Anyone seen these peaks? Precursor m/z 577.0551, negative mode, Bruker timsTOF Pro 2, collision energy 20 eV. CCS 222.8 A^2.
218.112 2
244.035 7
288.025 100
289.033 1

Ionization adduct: [2M-H]-
Proposed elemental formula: C12H10ClF2NO3
What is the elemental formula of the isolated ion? C24H19Cl2F4N2O6-
Inferred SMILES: CC1(C(=O)Nc2ccc(Cl)c(C(=O)O)c2)CC1(F)F
